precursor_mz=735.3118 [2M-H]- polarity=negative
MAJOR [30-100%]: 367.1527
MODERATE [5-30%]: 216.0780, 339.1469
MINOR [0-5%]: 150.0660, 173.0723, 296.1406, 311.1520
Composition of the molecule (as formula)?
C18H20N6O3
Fragmentation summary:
367.1527 C18H19N6O3-; 216.0780 C11H10N3O2-; 173.0723 C10H9N2O-
Equivalents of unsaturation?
12
Proposed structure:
O(C)c1cccc(-c2cc(C(=O)N3CCCC(c4nc(=O)[nH][nH]4)C3)[nH]n2)c1
MS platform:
Bruker timsTOF Pro 2
Which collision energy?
20/40/60 eV combined
CCS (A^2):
262.7
